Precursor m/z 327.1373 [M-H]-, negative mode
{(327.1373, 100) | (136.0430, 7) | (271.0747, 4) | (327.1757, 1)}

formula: C15H24N2O4S
fragments: 271.0747 C11H15N2O4S-
smiles: CCCCS(=O)(=O)NCC1CCN(C(=O)c2ccoc2)CC1
instrument: Orbitrap ID-X
collision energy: 20% (normalized)
